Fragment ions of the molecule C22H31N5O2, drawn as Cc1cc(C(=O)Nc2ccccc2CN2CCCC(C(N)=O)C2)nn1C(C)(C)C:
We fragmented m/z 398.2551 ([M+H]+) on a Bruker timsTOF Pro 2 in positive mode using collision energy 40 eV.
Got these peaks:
| m/z | rel. int. |
|---|---|
| 95.061 | 11 |
| 132.045 | 17 |
| 214.098 | 100 |
| 270.161 | 6 |
Ion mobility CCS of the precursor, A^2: 205.0
